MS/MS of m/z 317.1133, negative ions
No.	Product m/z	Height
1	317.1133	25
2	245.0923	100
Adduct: [M-H]-
Formula: C16H18N2O5
Precursor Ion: C16H17N2O5-
Fragments: 245.0923 C13H13N2O3-
Rdbe: 9
Smiles: O=C(O)CCN(C(=O)c1nccc2occc12)C1CCOCC1
Instrument: Orbitrap ID-X
Collision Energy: NCE 20
